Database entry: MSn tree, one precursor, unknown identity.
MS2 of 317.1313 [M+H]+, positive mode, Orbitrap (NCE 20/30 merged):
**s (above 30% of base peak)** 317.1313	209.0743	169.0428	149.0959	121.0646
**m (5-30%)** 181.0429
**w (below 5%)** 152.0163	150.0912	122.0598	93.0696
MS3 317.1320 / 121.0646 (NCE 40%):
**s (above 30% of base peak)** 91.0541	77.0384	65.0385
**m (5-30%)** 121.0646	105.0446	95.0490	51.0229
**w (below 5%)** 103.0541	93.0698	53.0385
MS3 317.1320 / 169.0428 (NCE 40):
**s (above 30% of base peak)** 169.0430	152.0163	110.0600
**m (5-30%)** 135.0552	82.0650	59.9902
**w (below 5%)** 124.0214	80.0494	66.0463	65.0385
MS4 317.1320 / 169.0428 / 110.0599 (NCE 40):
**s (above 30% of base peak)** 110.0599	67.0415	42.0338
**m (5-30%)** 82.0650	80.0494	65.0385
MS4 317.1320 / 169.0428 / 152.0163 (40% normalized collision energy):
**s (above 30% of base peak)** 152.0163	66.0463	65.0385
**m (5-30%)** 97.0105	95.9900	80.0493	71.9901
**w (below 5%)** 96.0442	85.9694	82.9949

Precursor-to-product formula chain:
C17H21N2O2S+, minus C9H12N2OS gives C8H9O+
C17H21N2O2S+, minus C10H12O gives C7H9N2OS+, minus CHNS gives C6H8NO+
C17H21N2O2S+, minus C10H12O gives C7H9N2OS+, minus H3N gives C7H6NOS+
1. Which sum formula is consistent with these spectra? C17H20N2O2S
2. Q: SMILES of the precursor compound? Cc1ccc(OCCCSc2nc(=O)c3c([nH]2)CCC3)cc1
